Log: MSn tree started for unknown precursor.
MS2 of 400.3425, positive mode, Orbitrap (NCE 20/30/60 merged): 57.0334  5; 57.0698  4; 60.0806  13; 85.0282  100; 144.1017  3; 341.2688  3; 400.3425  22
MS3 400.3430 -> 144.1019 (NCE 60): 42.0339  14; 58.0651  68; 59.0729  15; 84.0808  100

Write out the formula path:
C23H46NO4+ -(C16H32O2)-> C7H14NO2+
{"adduct": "[M]+", "formula": "C23H46NO4+", "class": "Fatty acid esters", "np_class": "Fatty acids; Fatty esters; Fatty acyl carnitines", "smiles": "CCCCCCCCCCCCCCCC(=O)OC(CC(=O)O)C[N+](C)(C)C", "name": "L-Palmitoylcarnitine", "main_genus": "Homo"}
